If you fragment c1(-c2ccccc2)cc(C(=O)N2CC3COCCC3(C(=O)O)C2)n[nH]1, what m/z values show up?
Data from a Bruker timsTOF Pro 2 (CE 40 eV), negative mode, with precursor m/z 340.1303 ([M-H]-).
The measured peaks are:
dominant (above 30% of base peak): 143.0613 [C9H7N2-], 186.0669 [C10H8N3O-], 296.1408 [C17H18N3O2-]
intermediate (5-30%): 266.1298 [C16H16N3O-]
minor (below 5%): 102.0347 [C7H4N-], 198.0662 [C11H8N3O-]
CCS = 183.8
